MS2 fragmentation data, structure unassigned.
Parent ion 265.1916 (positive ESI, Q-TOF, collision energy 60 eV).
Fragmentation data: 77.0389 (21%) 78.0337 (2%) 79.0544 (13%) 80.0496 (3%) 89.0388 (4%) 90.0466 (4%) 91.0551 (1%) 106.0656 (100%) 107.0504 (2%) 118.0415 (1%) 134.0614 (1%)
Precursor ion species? [M+H]+. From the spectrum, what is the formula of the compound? C15H24N2O2. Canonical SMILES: CC(C)N(Cc1ccc(C(N)=O)cc1)CC(C)(C)O.
